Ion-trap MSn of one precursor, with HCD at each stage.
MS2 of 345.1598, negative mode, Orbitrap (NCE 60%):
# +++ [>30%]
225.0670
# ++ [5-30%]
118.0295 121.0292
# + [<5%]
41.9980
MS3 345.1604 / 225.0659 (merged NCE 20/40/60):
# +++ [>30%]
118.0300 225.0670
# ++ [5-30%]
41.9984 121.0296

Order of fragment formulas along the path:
C22H21N2O2-, minus C9H12 gives C13H9N2O2-
1. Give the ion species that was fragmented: [M-H]-
2. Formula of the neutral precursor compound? C22H22N2O2
3. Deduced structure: CCOc1ccc(C(Cc2ccccc2)NC(=O)c2ccncc2)cc1
4. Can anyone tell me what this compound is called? N-[1-(4-ethoxyphenyl)-2-phenylethyl]isonicotinamide
